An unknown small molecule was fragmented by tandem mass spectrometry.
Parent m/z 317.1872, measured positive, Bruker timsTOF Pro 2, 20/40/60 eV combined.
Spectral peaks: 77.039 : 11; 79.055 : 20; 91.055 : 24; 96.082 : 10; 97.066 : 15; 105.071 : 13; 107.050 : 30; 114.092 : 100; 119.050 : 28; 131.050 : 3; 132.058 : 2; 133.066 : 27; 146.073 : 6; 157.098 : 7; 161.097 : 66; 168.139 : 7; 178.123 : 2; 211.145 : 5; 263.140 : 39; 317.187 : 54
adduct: [M+H]+
neutral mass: 316.1787
precursor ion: C18H25N2O3+
fragments: 263.140 C14H19N2O3+, 161.097 C11H13O+, 133.066 C9H9O+, 119.050 C8H7O+, 114.092 C6H12NO+, 107.050 C7H7O+, 91.055 C7H7+, 79.055 C6H7+
diagnostic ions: 91.055 = benzyl/tropylium, 77.039 = phenyl
formula: C18H24N2O3
smiles: C(=O)(NCc1ccccc1OCC1CC1)NC1CC2CCC1O2
